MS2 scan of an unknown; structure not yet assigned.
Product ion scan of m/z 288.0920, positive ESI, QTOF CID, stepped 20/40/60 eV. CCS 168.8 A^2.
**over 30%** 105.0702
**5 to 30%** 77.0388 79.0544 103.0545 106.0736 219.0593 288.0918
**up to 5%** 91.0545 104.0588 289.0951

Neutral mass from [M+H]+: 288.0920 - 1.0073 = 287.0847 Da.
Accurate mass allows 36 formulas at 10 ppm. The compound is C13H13N5OS (+2.2 ppm, 10 rings plus double bonds).
Taking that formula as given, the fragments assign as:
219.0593 C11H11N2OS+, loss of C2H3N3
105.0702 C8H9+, loss of C5H5N5OS
103.0545 C8H7+, loss of C5H7N5OS
79.0544 C6H7+, loss of C7H7N5OS
77.0388 C6H5+, loss of C7H9N5OS; phenyl
Structure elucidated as c1ccc(CCSc2nnc(Cn3cncn3)o2)cc1; its formula is C13H13N5OS.
